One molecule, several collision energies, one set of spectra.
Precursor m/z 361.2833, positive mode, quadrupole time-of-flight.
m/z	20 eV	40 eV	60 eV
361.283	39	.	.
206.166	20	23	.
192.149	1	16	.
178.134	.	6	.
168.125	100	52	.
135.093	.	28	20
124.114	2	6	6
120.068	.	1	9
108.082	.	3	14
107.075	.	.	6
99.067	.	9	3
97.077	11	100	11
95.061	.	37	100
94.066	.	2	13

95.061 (C5H7N2+) becomes the base peak at high energy, while 168.125 (C7H14N5+) holds that role at low energy.
- State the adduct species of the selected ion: [M+H]+
- Key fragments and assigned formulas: 206.166 C12H20N3+; 192.149 C11H18N3+; 168.125 C7H14N5+; 135.093 C8H11N2+; 108.082 C7H10N+; 97.077 C5H9N2+; 95.061 C5H7N2+
- Elemental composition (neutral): C18H32N8
- Candidate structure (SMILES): C(c1nnnn1C(C)C)N(C)CC1CCCN(CC)C1c1cnn(C)c1
